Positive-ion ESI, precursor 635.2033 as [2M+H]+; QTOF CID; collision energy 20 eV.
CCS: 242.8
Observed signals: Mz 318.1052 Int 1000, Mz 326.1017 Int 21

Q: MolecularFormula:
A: C16H13F2N3O2
Q: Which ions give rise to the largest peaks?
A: 318.1052 C16H14F2N3O2+
